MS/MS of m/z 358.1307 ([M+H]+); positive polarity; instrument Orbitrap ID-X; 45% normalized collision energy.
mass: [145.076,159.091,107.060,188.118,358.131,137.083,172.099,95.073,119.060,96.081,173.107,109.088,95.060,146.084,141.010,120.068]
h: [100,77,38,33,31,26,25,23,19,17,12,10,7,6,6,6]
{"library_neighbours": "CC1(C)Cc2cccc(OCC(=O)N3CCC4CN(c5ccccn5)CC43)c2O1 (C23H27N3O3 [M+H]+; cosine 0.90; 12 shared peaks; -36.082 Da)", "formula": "C19H20ClN3O2", "smiles": "C12CCN(C(=O)COc3ccc(Cl)cc3)C1CN(c1ccccn1)C2", "name": "2-(4-chlorophenoxy)-1-[5-(pyridin-2-yl)-octahydropyrrolo[3,4-b]pyrrol-1-yl]ethan-1-one"}
